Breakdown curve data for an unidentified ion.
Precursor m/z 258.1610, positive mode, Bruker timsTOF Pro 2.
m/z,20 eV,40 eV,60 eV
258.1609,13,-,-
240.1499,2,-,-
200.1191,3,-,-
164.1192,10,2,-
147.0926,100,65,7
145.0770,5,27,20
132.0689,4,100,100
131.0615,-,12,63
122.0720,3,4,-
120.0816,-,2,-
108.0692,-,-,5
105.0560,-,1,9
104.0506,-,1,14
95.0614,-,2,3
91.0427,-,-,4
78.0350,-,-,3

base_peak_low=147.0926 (C9H11N2+); base_peak_high=132.0689 (C8H8N2+)
Adduct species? [M+H]+
Elemental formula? C15H19N3O
Can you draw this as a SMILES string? Cc1ccnc(C(NC(=O)C2CC=CC2)C2CC2)n1
Compound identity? N-[cyclopropyl(4-methylpyrimidin-2-yl)methyl]cyclopent-3-ene-1-carboxamide
